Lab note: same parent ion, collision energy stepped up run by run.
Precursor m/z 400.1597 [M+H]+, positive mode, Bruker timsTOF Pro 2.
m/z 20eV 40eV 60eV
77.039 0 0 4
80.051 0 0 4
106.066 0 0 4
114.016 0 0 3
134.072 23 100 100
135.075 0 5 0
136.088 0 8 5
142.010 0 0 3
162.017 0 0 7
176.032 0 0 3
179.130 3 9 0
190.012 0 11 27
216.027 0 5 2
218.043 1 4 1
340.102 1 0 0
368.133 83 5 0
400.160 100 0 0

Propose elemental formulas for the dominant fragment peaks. 368.133 C16H17F3N5O2+, 190.012 C7H3F3NO2+. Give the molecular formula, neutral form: C17H20F3N5O3. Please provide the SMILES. CCOc1nc(C(F)(F)F)ccc1C(=O)NC1CCc2nc(COC)nn2C1.
